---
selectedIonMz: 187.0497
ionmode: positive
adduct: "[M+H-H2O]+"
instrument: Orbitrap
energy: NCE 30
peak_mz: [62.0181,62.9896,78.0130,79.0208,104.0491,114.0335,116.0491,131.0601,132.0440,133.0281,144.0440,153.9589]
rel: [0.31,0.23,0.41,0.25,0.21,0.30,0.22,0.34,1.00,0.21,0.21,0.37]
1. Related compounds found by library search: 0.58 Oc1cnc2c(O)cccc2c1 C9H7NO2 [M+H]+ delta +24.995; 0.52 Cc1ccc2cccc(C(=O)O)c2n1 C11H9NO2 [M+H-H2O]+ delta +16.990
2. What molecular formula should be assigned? C10H8N2O3
3. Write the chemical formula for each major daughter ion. 144.0440 C9H6NO+; 132.0440 C8H6NO+; 131.0601 C8H7N2+; 116.0491 C8H6N+; 114.0335 C8H4N+; 104.0491 C7H6N+
4. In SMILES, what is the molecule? O=C(O)C1=NNC(=O)C1c1ccccc1
5. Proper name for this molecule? 5-oxo-4-phenyl-4,5-dihydro-1H-pyrazole-3-carboxylic acid
